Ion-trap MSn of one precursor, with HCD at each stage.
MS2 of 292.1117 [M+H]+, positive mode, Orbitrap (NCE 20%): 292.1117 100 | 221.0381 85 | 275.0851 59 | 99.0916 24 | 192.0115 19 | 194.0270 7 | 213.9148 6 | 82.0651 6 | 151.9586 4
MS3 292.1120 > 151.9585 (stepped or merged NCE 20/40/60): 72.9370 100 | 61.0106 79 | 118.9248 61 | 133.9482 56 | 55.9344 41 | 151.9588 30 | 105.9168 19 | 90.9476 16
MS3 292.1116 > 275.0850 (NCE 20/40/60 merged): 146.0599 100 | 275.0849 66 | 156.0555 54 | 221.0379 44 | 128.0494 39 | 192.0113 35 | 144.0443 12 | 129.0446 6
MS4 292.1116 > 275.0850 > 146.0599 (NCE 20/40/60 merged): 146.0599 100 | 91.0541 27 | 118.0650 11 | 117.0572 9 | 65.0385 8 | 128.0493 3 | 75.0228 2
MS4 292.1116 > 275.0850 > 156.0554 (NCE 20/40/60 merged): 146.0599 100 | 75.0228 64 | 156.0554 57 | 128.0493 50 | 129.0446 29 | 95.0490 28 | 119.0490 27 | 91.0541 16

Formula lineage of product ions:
C14H18N3O2S+ -(H3N)-> C14H15N2O2S+
Provide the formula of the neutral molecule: C14H17N3O2S
SMILES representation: C1CC(N)CCN1S(=O)(=O)c1cccc2cnccc12
